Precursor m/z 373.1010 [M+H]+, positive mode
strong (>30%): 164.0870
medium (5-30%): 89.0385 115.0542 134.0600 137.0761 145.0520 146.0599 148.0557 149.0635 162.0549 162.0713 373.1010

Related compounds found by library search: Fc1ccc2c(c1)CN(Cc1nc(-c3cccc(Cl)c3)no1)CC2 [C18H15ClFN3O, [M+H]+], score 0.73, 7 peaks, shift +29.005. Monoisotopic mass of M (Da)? 372.0944. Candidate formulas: C13H20Cl2F2N4O2 (+1.6 ppm), C19H17FN2O3S (-1.8 ppm), C12H17N6O6P (-2.7 ppm), C21H21ClO2S (-3.6 ppm), C12H23ClFN4O2PS (-3.9 ppm); 73 CHNOPSFCl formulas within 5 ppm. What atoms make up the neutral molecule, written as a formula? C19H17FN2O3S. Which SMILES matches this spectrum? Cc1cc(F)cc2c1CN(S(=O)(=O)c1ccc3[nH]c(=O)ccc3c1)CC2. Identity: 6-[(6-fluoro-8-methyl-1,2,3,4-tetrahydroisoquinolin-2-yl)sulfonyl]-1,2-dihydroquinolin-2-one. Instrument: Orbitrap ID-X, MSn scans merged into one pseudo-MS2. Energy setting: stepped or merged NCE 20/30/40/60.
